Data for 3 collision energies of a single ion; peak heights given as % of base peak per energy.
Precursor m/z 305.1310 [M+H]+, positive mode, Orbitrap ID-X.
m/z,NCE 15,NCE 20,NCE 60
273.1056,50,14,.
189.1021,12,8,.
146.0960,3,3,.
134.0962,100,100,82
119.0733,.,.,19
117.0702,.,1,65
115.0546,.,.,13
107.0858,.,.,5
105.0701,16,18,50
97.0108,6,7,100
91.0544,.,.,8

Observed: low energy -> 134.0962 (C9H12N+) base peak; high energy -> 97.0108 (C5H5S+) base peak.
Q: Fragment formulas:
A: 273.1056 C15H17N2OS+; 189.1021 C11H13N2O+; 134.0962 C9H12N+; 119.0733 C8H9N+; 117.0702 C9H9+; 115.0546 C9H7+; 105.0701 C8H9+; 97.0108 C5H5S+
Q: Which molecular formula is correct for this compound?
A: C16H20N2O2S
Q: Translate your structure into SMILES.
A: c1ccc(C)c(C(CNC(=O)NCc2cccs2)OC)c1
